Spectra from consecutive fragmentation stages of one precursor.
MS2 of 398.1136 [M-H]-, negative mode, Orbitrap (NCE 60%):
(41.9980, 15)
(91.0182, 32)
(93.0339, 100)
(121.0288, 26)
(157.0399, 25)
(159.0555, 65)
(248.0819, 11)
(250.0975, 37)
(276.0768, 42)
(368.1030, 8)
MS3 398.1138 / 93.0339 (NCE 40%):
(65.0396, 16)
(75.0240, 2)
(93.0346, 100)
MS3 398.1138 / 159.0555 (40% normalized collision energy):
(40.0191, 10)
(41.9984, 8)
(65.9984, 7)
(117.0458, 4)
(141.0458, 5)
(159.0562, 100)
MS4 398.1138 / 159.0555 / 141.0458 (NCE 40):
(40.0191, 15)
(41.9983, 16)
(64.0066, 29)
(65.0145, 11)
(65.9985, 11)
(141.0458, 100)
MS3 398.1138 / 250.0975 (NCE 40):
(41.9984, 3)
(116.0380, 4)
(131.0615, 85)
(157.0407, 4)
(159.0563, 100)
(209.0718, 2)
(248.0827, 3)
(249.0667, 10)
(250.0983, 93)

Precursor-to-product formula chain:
C23H16N3O4-, minus C17H11N3O3 gives C6H5O-
C23H16N3O4-, minus C14H9NO3 gives C9H7N2O-, minus H2O gives C9H5N2-
C23H16N3O4-, minus C8H4O3 gives C15H12N3O-
Anyone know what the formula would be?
C23H17N3O4
What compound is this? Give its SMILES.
Cc1nc2ccccc2c(=O)n1-c1cccc(NC(=O)c2ccc3c(c2)OCO3)c1
